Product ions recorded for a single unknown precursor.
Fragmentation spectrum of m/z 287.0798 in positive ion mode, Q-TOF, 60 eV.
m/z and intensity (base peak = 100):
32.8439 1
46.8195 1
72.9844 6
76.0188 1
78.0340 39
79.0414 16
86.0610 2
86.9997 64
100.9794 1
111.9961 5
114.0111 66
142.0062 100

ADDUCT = [M+H]+
FORMULA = C12H15ClN2O4
SMILES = Cn1cc(Cl)cc1C(=O)N1CCOCC1CC(=O)O
NAME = 2-[4-(4-chloro-1-methyl-1H-pyrrole-2-carbonyl)morpholin-3-yl]acetic acid
